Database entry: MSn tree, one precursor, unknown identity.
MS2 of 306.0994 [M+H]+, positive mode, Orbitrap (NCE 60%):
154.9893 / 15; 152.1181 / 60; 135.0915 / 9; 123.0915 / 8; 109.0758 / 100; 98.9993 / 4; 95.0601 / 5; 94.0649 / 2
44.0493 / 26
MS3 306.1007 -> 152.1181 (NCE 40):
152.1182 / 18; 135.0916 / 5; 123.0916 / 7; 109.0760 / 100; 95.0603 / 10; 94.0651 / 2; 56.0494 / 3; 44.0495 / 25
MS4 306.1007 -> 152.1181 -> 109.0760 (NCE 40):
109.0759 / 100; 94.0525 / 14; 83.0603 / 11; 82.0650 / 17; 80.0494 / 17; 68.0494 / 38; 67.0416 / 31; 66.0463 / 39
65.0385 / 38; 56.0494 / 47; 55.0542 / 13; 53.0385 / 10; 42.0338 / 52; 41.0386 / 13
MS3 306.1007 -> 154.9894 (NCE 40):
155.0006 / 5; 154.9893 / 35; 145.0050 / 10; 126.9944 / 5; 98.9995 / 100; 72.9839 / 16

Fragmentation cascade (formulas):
C15H17ClN3O2+ -(C7H3ClO2)-> C8H14N3+ -(C2H5N)-> C6H9N2+
C15H17ClN3O2+ -(C8H13N3)-> C7H4ClO2+
FORMULA: C15H16ClN3O2
SMILES: Cn1ncc2c1CCCN(C(=O)c1ccc(Cl)cc1O)C2
